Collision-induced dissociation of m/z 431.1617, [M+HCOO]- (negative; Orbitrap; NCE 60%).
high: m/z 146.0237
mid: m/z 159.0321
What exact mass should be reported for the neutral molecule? 386.1630
Candidate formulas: C11H21F3N8O4 (-0.7 ppm), C24H22N2O3 (+1.2 ppm), C16H23F5N2O3 (+1.6 ppm), C21H29ClF2S (-3.0 ppm); 51 CHNOPSFCl formulas within 5 ppm
Neutral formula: C24H22N2O3
Write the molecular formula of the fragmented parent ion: C25H23N2O5-
Major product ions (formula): 159.0321 C9H5NO2-
Key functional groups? amide, imide, benzene ring
Structure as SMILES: c1c(NC(=O)C(CC(C)C)N2C(=O)c3ccccc3C2=O)ccc2ccccc12
